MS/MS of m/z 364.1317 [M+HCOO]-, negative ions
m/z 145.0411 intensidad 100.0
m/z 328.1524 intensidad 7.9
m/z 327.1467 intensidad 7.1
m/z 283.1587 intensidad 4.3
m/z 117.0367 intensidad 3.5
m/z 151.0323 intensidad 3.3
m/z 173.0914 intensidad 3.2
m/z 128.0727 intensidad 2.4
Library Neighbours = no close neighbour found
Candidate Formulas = C16H18FN3O3 (+0.9 ppm), C9H24ClFN5O2P (-1.6 ppm), C14H15F2N7 (-6.9 ppm), C9H23F2N5OS2 (+7.2 ppm), C10H23ClFN3O5 (+7.7 ppm); 44 CHNOPSFCl formulas within 10 ppm
Formula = C16H18FN3O3
Fragments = 145.0411 C8H5N2O-, 117.0367 C5H6FO2-
Rdbe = 9
Smiles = O=C(CCn1cnc2ccccc2c1=O)N1CC(F)CC1CO
Instrument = Bruker timsTOF Pro 2
Collision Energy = 20/40/60 eV combined
Ccs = 183.4
